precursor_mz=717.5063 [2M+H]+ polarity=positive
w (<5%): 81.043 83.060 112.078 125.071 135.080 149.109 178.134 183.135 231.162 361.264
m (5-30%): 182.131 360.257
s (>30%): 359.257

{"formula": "C19H30N6O", "fragments": "359.257 C19H31N6O+; 178.134 C10H16N3+; 125.071 C6H9N2O+", "groups": "secondary amine, tertiary amine, morpholine, imidazole, pyrazole", "smiles": "CN1CCOC(CNCc2ccnn2C2CCCC2)C1c1cncn1C", "instrument": "Bruker timsTOF Pro 2", "collision_energy": "stepped 20/40/60 eV", "ccs": "264.3"}
